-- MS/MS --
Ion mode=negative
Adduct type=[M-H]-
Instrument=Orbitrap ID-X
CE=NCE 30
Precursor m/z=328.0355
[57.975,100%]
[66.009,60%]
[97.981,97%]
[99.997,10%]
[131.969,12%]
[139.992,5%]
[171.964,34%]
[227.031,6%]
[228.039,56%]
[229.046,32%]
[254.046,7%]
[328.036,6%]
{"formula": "C11H15N5OS3", "groups": "amide; aniline nitrogen; thioether; thiazole", "smiles": "CC(C)(C)c1csc(NC(=O)CSc2nnc(N)s2)n1", "name": "2-[(5-amino-1,3,4-thiadiazol-2-yl)sulfanyl]-N-(4-tert-butyl-1,3-thiazol-2-yl)acetamide"}
